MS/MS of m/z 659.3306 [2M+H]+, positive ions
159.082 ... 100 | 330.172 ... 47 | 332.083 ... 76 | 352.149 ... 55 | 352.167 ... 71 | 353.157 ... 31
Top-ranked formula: C19H23NO4. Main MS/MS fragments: 330.172 C19H24NO4+, 159.082 C11H11O+. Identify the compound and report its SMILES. O=C(N1CC2COCCC2(C(=O)O)C1)C1(Cc2ccccc2)CC1. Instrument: Bruker timsTOF Pro 2. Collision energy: 60 eV. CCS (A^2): 247.2.
